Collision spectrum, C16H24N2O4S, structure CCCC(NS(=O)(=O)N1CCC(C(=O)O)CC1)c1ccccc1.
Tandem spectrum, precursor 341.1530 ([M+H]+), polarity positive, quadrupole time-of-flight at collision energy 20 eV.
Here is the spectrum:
strong (>30%): 91.0549 209.0594
medium (5-30%): 112.0761 133.1015 163.0544 164.0381 191.0489 192.0327
CCS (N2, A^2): 174.2
